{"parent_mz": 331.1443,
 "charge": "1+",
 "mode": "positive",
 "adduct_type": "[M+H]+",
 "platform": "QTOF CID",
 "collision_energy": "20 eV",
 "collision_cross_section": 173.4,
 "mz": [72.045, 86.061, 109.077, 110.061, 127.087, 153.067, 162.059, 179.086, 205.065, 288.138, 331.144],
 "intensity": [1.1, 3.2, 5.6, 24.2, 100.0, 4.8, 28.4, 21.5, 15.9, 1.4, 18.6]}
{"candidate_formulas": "C14H23F4O2P (-0.5 ppm), C13H22N4O4S (+2.6 ppm), C12H27ClN2O4S (-3.0 ppm), C15H29Cl2FS (+5.8 ppm), C10H24Cl2N6O2 (+9.8 ppm); 60 CHNOPSFCl formulas within 10 ppm", "formula": "C13H22N4O4S", "fragments": "205.065 C7H13N2O3S+, 179.086 C6H15N2O2S+, 162.059 C6H12NO2S+, 153.067 C7H9N2O2+, 127.087 C6H11N2O+, 110.061 C6H8NO+, 109.077 C6H9N2+, 86.061 C4H8NO+", "smiles": "CCc1noc(C)c1NC(=O)NC1CCCN(S(C)(=O)=O)C1"}
